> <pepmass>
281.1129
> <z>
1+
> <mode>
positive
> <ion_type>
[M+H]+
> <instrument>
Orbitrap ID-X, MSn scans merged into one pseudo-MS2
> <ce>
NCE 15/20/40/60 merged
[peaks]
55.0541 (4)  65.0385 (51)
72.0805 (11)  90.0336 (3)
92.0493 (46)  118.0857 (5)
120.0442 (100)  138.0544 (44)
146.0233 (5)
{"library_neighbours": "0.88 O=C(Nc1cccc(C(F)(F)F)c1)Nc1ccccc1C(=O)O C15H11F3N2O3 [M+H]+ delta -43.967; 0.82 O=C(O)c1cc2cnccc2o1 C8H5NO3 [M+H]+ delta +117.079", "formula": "C13H16N2O5", "fragments": "120.0442 C7H6NO+, 92.0493 C6H6N+, 65.0385 C5H5+", "class": "Organic acids and derivatives > Carboxylic acids and derivatives > Amino acids, peptides, and analogues", "smiles": "CC(C)C(NC(=O)Nc1ccccc1C(=O)O)C(=O)O"}
